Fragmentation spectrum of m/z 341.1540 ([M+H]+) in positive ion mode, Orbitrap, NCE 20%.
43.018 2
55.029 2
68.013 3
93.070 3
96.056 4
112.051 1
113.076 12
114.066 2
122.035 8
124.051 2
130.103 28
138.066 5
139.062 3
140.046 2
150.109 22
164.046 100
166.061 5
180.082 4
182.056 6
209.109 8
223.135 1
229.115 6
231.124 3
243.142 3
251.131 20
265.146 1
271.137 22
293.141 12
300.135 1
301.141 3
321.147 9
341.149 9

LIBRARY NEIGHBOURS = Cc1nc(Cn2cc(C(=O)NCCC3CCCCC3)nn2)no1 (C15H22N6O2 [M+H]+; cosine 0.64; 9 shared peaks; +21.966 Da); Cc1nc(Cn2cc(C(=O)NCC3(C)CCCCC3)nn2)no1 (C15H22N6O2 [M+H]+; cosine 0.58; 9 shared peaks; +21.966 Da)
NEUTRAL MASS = 340.1459
FORMULA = C14H18F2N6O2
GROUPS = amide
SMILES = Cc1nc(Cn2cc(C(=O)NCC3CCC(F)(F)CC3)nn2)no1
NAME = N-[(4,4-difluorocyclohexyl)methyl]-1-[(5-methyl-1,2,4-oxadiazol-3-yl)methyl]-1H-1,2,3-triazole-4-carboxamide
